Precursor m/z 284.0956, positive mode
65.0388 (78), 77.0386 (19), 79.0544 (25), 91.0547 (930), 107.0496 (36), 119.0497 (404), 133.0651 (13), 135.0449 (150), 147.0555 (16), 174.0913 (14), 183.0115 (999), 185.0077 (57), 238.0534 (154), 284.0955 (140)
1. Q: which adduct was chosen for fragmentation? [M+H]+
2. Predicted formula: C13H17NO4S
3. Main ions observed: 183.0115 C8H7O3S+; 119.0497 C8H7O+; 91.0547 C7H7+
4. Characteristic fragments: 91.0547 = benzyl/tropylium
5. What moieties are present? sulfonamide; benzene ring
6. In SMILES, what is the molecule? CCOC1CN(S(=O)(=O)c2cccc3c2OCC3)C1
7. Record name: 1-(2,3-dihydro-1-benzofuran-7-sulfonyl)-3-ethoxyazetidine
8. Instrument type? Bruker timsTOF Pro 2
9. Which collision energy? 20/40/60 eV combined
10. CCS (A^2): 159.8
